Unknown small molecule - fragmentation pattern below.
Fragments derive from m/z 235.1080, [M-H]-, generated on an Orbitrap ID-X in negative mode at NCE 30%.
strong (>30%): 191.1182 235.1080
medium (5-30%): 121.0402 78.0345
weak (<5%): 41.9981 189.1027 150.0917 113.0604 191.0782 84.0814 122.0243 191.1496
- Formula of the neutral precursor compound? C12H16N2O3
- Elucidated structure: CC(C)C(C)(NC(=O)c1cccnc1)C(=O)O
